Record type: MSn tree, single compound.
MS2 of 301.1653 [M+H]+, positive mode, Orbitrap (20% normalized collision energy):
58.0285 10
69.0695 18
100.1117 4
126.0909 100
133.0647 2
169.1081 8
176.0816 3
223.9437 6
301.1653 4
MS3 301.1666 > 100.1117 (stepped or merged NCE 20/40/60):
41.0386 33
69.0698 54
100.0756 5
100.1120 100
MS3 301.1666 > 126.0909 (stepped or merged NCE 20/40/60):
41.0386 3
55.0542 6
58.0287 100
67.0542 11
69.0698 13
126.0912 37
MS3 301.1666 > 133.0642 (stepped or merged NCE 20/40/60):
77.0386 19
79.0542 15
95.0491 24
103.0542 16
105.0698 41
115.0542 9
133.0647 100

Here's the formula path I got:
C16H21N4O2+ -(C10H7N3O2)-> C6H14N+
C16H21N4O2+ -(C9H9N3O)-> C7H12NO+
- Assigned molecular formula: C16H20N4O2
- Which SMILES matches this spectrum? CN(C(=O)NCc1noc(-c2ccccc2)n1)C1CCCC1
